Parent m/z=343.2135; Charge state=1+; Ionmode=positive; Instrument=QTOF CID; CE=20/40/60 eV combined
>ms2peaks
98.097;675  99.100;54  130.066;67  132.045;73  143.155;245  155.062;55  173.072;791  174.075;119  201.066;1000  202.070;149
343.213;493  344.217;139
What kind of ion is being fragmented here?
[M+H]+
Which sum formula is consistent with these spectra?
C19H26N4O2
Enter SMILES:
C(CC(=O)N1CCC(CN(C)C)CC1)c1nc2ccccc2c(=O)[nH]1
Name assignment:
2-(3-{4-[(dimethylamino)methyl]piperidin-1-yl}-3-oxopropyl)-3,4-dihydroquinazolin-4-one
